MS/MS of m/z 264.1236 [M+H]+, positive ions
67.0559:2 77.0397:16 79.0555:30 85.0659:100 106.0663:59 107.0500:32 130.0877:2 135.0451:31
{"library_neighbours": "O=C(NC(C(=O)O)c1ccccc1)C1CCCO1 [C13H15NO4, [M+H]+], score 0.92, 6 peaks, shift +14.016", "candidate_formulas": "C7H17N7O2S (-0.5 ppm), C14H17NO4 (+2.1 ppm), C11H18FNO5 (-2.2 ppm), C15H13N5 (-2.9 ppm), C9H17F4NO3 (+7.1 ppm); 15 CHNOPSFCl formulas within 10 ppm", "formula": "C14H17NO4", "groups": "carboxylic acid, amide, benzene ring", "smiles": "CC1CCC(C(=O)NC(C(=O)O)c2ccccc2)O1", "instrument": "Bruker timsTOF Pro 2", "collision_energy": "40 eV", "ccs": "158.5"}
